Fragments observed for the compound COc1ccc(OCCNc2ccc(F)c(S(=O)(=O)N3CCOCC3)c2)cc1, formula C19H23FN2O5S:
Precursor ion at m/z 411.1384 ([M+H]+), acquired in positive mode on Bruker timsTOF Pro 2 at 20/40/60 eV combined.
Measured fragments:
• 86.0606 -- 105 C4H8NO+
• 109.0454 -- 121 C7H6F+
• 116.0499 -- 20 C8H6N+
• 135.0485 -- 79
• 136.0563 -- 449 C8H7FN+
• 137.0639 -- 254
• 218.0289 -- 23 C8H9FNO3S+
• 225.0786 -- 24
• 260.1091 -- 70 C15H15FNO2+
• 287.0873 -- 999 C12H16FN2O3S+
• 411.1397 -- 487 C19H24FN2O5S+
